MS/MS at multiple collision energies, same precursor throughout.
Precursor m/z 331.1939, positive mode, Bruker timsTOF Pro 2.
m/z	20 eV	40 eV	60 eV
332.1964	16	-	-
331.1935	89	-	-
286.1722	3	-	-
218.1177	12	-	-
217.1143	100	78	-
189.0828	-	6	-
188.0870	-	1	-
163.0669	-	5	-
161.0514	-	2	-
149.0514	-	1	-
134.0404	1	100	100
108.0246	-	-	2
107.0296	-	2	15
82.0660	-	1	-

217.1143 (C13H14FN2+) is most intense at low collision energy but is overtaken by 134.0404 (C8H5FN+) at high collision energy.
Ionized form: [M+H]+
Main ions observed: 217.1143 C13H14FN2+; 134.0404 C8H5FN+; 107.0296 C7H4F+
Empirical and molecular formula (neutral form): C18H23FN4O
Structure, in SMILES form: N#Cc1ccc(CN2CCC(N3CCCC3C(N)=O)CC2)c(F)c1
